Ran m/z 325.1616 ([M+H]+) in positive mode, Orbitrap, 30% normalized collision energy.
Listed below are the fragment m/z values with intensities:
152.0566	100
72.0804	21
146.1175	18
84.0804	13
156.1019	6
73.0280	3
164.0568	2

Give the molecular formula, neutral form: C13H20N6O4. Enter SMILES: CC(C)C(N)C(=O)OCCOCn1cnc2c(=O)nc(N)[nH]c21. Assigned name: Valacyclovir.
